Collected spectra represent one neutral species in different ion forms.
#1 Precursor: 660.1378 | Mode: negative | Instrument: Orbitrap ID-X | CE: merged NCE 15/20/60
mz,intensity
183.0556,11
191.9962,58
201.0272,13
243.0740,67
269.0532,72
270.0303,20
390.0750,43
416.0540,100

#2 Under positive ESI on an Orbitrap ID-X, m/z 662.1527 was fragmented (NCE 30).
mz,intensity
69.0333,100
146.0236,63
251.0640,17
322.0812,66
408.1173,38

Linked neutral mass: 661.1451 from 660.1378 as [M-H]-, 661.1454 from 662.1527 as [M+H]+
{"formula": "C32H23ClF3N7O4", "fragments": "from the [M+H]+ precursor, 69.0333 C4H5O+", "name": "EGFR-IN-8", "smiles": "O=C(Nc1cccc(-c2nc(-c3ccc(NC(=O)c4cccnc4)cc3Cl)no2)c1)Nc1ccc(NC(=O)C2CC2)c(C(F)(F)F)c1"}
